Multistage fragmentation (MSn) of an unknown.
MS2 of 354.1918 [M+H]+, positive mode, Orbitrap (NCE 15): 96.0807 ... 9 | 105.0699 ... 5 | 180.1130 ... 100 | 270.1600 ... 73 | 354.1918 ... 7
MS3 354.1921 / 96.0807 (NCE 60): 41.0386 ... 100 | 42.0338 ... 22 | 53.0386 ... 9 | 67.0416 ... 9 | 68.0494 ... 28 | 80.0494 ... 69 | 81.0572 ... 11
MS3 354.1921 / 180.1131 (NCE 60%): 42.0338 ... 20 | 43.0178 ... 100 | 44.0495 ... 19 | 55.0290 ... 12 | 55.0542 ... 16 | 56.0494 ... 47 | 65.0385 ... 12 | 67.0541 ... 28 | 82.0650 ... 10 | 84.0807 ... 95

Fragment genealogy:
C19H24N5O2+, minus C13H14N4O2 gives C6H10N+
C19H24N5O2+, minus C10H10N2O gives C9H14N3O+
Formula	C19H23N5O2
Name	3-methyl-5-(1-{[3-(4-methylbenzyl)-1,2,4-oxadiazol-5-yl]methyl}-2-piperidyl)-1,2,4-oxadiazole
Smiles	Cc1ccc(Cc2noc(CN3CCCCC3c3nc(C)no3)n2)cc1
